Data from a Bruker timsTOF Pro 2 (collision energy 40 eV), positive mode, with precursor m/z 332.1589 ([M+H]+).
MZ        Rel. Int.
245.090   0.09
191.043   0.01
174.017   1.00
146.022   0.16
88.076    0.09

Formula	C15H20F3N3O2
Neutral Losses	C4H9NO (morpholine) to 245.090
Groups	amide, tertiary amine, pyridine, morpholine, trifluoromethyl
Smiles	C(C)(C)(CNC(=O)c1ccc(C(F)(F)F)nc1)N1CCOCC1
